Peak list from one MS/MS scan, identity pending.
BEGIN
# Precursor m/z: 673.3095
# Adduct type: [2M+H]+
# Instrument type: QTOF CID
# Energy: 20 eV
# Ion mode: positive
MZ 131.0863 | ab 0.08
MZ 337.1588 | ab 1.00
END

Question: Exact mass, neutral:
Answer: 336.1508
Question: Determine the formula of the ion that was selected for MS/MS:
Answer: C34H49N4O6S2+
Question: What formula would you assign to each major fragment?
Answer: 131.0863 C10H11+
Question: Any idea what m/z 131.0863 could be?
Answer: C10H11+
Question: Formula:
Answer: C17H24N2O3S
Question: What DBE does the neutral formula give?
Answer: 7
Question: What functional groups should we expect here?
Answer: sulfone; urea; benzene ring
Question: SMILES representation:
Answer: O=C(NCc1ccc2c(c1)CCC2)NCC1CCS(=O)(=O)CC1
